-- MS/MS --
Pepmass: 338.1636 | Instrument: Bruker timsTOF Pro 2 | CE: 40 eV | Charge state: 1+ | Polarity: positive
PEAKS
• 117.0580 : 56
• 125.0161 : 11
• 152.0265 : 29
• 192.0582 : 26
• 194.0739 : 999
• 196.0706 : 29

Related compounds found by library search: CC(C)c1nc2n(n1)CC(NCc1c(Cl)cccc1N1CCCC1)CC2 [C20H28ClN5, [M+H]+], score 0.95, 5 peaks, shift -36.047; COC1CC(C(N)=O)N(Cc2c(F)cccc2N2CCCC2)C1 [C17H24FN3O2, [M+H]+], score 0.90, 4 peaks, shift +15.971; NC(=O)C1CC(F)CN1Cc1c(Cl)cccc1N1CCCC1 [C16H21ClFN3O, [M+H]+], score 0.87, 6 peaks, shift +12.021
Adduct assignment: [M+H]+
Anyone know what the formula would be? C17H24ClN3O2
Which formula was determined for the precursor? C17H25ClN3O2+
Assign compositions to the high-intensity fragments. 194.0739 C11H13ClN+; 117.0580 C8H7N+
Determine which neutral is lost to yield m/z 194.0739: C6H12N2O2
Structural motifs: amide; methoxy; tertiary amine; aniline nitrogen; benzene ring; pyrrolidine; aryl chloride
Deduced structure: COC1CC(C(N)=O)N(Cc2c(Cl)cccc2N2CCCC2)C1
